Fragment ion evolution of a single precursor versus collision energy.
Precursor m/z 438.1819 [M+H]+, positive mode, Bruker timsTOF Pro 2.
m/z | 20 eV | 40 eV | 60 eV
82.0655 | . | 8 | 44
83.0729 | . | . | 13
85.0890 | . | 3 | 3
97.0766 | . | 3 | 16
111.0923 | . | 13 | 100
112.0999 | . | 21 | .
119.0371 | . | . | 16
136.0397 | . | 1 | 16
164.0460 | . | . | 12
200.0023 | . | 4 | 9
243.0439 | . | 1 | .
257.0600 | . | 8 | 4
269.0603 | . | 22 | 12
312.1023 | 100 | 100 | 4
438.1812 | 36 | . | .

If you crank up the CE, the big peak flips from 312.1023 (C13H18N3O4S+) to 111.0923 (C6H11N2+).
Fragmentation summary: 312.1023 C13H18N3O4S+; 136.0397 C7H6NO2+; 112.0999 C6H12N2+; 111.0923 C6H11N2+; 97.0766 C5H9N2+; 83.0729 C5H9N+; 82.0655 C5H8N+
Based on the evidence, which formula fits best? C19H27N5O5S
Identify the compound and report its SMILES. Cc1cc(S(=O)(=O)N2CCCN(Cc3noc(C(C)(C)C)n3)CC2)ccc1[N+](=O)[O-]
